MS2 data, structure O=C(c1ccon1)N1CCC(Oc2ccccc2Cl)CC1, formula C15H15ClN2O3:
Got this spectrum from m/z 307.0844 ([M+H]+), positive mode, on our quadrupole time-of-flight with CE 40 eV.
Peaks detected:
67.055 29
68.050 20
70.029 23
82.029 67
82.066 80
83.073 62
92.050 23
96.009 999
110.061 218
125.035 112
179.082 48
